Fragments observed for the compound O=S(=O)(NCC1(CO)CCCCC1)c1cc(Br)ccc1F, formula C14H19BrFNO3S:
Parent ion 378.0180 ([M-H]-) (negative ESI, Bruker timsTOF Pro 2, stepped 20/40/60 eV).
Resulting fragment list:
strong (>30%): 78.9195 [Br-] 328.0018 [C13H15BrNO2S-] 358.0121 [C14H17BrNO3S-] 378.0184 [C14H18BrFNO3S-]
medium (5-30%): 170.9451 218.9117 [C6H4BrO2S-] 234.9075 261.9177
weak (<5%): 251.9136 [C6H4BrFNO2S-]
